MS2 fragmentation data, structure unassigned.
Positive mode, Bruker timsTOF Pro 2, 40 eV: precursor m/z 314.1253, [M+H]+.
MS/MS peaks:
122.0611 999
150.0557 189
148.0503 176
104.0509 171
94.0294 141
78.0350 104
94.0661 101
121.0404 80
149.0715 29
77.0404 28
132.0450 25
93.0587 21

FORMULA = C15H15N5O3
SMILES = CCOc1cccnc1C(=O)NCc1nc(-c2ccco2)n[nH]1
